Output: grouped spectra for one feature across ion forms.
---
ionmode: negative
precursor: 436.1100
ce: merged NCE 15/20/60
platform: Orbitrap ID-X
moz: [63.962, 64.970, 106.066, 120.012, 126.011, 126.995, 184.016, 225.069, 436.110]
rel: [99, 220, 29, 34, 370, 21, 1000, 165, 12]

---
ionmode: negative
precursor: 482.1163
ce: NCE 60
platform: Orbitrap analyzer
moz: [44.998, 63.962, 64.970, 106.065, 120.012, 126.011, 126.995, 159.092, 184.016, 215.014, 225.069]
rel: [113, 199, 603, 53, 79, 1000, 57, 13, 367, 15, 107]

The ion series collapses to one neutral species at 437.1173 from 436.1100 as [M-H]-; 437.1181 from 482.1163 as [M+HCOO]-.
1. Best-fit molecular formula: C20H24ClN3O4S
2. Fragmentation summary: from the [M-H]- precursor, 120.012 C3H6NO2S-; 64.970 HO2S-; 63.962 O2S-
3. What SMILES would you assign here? O=C(COc1ccc(Cl)cc1)NCCS(=O)(=O)N1CCN(c2ccccc2)CC1
